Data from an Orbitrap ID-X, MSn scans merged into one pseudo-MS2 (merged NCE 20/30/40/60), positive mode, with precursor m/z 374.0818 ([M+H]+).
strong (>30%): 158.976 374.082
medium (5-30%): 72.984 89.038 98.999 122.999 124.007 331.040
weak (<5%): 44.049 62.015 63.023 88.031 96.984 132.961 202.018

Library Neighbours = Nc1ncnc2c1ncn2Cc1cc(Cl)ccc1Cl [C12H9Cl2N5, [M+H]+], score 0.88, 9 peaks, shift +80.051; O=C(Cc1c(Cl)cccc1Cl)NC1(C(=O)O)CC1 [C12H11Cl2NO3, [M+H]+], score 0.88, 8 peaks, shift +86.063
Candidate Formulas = C19H17Cl2N3O (-0.9 ppm), C17H12F5NO3 (+2.1 ppm), C11H17F2N3O7S (-2.7 ppm); 72 CHNOPSFCl formulas within 5 ppm
Formula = C19H17Cl2N3O
Smiles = CN1CC(c2nc3ccccc3n2Cc2ccc(Cl)c(Cl)c2)CC1=O
